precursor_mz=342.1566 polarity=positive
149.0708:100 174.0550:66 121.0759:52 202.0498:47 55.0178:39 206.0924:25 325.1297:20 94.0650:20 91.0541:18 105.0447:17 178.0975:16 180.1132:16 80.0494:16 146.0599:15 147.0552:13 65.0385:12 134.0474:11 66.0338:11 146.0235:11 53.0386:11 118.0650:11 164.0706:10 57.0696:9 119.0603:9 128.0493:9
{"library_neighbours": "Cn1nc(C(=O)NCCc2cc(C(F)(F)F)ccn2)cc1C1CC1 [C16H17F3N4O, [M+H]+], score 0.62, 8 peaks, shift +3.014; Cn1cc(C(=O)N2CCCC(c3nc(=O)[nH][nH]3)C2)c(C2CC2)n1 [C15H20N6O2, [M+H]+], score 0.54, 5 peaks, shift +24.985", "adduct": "[M+H]+", "formula": "C17H19N5O3", "fragments": "174.0550 C10H8NO2+; 149.0708 C8H9N2O+; 121.0759 C7H9N2+", "smiles": "CN1C(=O)CC(C(=O)Nc2cccc(C(N)=O)c2)C1c1ccnn1C", "instrument": "Orbitrap ID-X, MSn scans merged into one pseudo-MS2", "collision_energy": "merged NCE 20/30/40/60"}
